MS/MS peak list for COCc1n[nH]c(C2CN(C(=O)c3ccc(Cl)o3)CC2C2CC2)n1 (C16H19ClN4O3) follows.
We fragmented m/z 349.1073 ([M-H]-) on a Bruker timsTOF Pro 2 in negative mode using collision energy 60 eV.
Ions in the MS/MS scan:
Moderate, 5-30%: m/z 191.1300 [C10H15N4-] 189.1148 [C10H13N4-] 138.0676 [C6H8N3O-]
Intense, >30%: m/z 221.1408 [C11H17N4O-] 190.1226 178.0989 [C9H12N3O-] 148.0885 [C8H10N3-] 146.0729 [C8H8N3-]
CCS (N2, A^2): 188.0
